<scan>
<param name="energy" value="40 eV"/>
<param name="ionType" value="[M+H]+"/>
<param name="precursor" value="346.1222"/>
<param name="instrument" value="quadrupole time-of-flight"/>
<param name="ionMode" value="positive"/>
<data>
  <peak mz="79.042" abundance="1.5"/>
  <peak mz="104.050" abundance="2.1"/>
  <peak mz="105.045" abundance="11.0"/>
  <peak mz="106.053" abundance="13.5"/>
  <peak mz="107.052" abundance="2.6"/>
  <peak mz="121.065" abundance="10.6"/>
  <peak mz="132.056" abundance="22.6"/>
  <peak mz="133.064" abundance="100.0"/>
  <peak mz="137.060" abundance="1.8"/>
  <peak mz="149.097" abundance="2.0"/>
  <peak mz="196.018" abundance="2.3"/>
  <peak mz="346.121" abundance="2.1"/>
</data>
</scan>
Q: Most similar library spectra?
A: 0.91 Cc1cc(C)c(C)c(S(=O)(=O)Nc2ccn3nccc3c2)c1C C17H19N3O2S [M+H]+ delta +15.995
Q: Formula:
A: C17H19N3O3S
Q: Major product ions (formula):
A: 133.064 C9H9O+, 132.056 C7H6N3+, 121.065 C8H9O+
Q: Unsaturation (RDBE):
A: 10
Q: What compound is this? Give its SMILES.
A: CCOc1cc(C)c(S(=O)(=O)Nc2ccc3cn[nH]c3c2)cc1C
